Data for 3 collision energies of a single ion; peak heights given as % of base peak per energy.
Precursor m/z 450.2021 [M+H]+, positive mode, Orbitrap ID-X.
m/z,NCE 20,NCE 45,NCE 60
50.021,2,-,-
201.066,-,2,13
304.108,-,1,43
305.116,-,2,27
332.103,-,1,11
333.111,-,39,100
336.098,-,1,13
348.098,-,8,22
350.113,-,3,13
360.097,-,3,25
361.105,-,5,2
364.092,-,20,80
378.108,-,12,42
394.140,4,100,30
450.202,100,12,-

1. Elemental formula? C25H27N3O5
2. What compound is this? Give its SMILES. CCCCn1c(-c2cc(OC)c(OC)c(OC)c2)nc2c(c(=O)c3ccccc3n2C)c1=O
